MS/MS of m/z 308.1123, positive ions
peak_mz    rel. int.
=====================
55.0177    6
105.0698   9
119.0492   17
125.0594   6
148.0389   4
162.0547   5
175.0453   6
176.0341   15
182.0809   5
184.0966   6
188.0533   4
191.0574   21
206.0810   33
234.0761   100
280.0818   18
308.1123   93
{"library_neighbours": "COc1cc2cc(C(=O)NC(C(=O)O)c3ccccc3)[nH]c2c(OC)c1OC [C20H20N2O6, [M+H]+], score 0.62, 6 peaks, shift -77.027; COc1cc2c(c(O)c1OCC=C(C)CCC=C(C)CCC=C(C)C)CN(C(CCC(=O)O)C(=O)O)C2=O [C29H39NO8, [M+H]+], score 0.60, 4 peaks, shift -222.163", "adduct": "[M+H]+", "formula": "C15H17NO6", "name": "ethyl 3-(2,4,6-trimethoxyphenyl)isoxazole-5-carboxylate", "smiles": "CCOC(=O)c1cc(-c2c(OC)cc(OC)cc2OC)no1", "instrument": "Orbitrap ID-X", "collision_energy": "NCE 20/30/45/60 merged"}
